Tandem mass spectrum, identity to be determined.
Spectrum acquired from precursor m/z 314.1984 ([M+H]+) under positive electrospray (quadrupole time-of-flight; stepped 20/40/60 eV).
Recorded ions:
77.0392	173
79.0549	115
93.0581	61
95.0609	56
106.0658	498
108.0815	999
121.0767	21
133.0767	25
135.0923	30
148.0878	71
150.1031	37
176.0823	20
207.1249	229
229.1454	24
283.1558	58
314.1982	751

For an [M+H]+ ion, the uncharged species has mass 314.1984 - 1.0073 = 313.1911 Da.
Searched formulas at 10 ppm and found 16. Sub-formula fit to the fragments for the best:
C14H24FN5O2 -0.9 ppm, 98%
C15H28N3O2P -2.5 ppm, 96%
C17H23N5O +2.8 ppm, 100%
C14H27N5OS -8.0 ppm, 96%
Tied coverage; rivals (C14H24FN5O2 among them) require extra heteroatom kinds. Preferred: C17H23N5O, +2.8 ppm, RDBE 9.
Fragments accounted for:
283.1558 C16H19N4O+, loss of methylamine (CH5N)
207.1249 C10H15N4O+, loss of C7H9N
148.0878 C8H10N3+, loss of C9H14N2O
108.0815 C7H10N+, loss of C10H14N4O
106.0658 C7H8N+, loss of C10H16N4O
93.0581 C6H7N+, loss of C11H17N4O
77.0392 C6H5+, loss of C11H19N5O
All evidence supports C17H23N5O with the connectivity CNC(=O)C1CN(Cc2cncc(C)c2)CC1c1cnn(C)c1.
